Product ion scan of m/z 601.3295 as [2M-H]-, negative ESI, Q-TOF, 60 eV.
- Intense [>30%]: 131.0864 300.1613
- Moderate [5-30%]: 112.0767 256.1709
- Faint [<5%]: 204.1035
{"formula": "C18H23NO3", "groups": "carboxylic acid, amide, benzene ring, piperidine", "smiles": "O=C(O)C1CC(c2ccccc2)CN(C(=O)C2CCCC2)C1"}
